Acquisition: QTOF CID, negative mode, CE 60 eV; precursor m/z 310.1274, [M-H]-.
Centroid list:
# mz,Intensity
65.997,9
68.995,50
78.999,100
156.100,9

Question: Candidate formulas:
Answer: C13H20F3NO4 (+0.8 ppm), C19H21NOS (+0.9 ppm), C16H19F2NO3 (+4.4 ppm), C11H17F4N5O (-7.2 ppm), C19H18FNO2 (+8.1 ppm); 29 CHNOPSFCl formulas within 10 ppm
Question: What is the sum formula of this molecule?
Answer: C13H20F3NO4
Question: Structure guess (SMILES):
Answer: CC(OCC(F)(F)F)C(=O)N1CCCC(CCC(=O)O)C1
